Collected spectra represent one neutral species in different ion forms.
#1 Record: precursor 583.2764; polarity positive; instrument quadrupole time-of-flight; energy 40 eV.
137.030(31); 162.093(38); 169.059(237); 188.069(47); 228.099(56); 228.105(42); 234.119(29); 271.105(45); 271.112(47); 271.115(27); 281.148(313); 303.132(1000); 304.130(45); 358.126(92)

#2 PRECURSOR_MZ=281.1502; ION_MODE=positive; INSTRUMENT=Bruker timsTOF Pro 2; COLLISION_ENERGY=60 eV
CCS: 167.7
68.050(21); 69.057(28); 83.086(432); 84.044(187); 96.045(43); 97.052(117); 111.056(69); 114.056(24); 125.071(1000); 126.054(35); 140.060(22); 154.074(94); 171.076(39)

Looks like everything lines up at 280.1436 from 583.2764 as [2M+Na]+, 280.1429 from 281.1502 as [M+H]+ neutral.
Q: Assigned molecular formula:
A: C14H20N2O4
Q: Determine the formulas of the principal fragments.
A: from the [M+H]+ precursor, 171.076 C7H11N2O3+; 154.074 C7H10N2O2+; 125.071 C6H9N2O+; 111.056 C5H7N2O+; 83.086 C6H11+
Q: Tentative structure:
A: Cn1c(COC(=O)C2(C)CCCC2)cc(=O)n(C)c1=O
